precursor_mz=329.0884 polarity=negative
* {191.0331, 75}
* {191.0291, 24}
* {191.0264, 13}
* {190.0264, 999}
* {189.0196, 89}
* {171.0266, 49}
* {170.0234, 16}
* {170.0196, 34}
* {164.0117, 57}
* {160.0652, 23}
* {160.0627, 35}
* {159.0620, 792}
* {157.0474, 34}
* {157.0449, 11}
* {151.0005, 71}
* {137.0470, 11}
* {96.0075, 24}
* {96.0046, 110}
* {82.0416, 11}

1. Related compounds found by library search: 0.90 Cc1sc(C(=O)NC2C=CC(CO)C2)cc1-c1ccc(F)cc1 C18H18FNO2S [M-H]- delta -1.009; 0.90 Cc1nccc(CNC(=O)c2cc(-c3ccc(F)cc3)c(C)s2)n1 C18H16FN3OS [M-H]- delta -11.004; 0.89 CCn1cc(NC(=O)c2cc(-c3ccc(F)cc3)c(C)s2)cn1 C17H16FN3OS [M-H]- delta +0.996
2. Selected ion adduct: [M-H]-
3. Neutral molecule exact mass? 330.0951
4. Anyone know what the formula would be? C16H15FN4OS
5. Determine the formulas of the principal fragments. 190.0264 C11H7FS-, 189.0196 C11H6FS-, 171.0266 C11H7S-
6. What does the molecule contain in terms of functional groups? amide; benzene ring; thiophene; aryl fluoride
7. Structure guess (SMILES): Cc1sc(C(=O)NCc2ncnn2C)cc1-c1ccc(F)cc1
8. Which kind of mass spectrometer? Bruker timsTOF Pro 2
9. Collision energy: 60 eV
10. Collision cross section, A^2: 182.9
